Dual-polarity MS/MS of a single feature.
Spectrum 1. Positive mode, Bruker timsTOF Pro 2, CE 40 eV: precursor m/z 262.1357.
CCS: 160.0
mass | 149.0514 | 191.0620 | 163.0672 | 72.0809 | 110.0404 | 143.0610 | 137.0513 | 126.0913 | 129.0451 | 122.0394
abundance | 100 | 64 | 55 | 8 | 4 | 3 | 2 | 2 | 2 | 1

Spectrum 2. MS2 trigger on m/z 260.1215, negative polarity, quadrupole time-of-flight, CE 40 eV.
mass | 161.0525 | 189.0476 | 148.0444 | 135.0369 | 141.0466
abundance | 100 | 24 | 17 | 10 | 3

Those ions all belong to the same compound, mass 261.1284 from 262.1357 as [M+H]+, 261.1288 from 260.1215 as [M-H]-.
Q: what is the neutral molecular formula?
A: C14H16FN3O
Q: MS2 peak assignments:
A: from the [M+H]+ precursor, 191.0620 C10H8FN2O+, 163.0672 C9H8FN2+, 149.0514 C8H6FN2+, 72.0809 C4H10N+
Q: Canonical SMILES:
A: O=C(CCc1nc2c(F)cccc2[nH]1)N1CCCC1
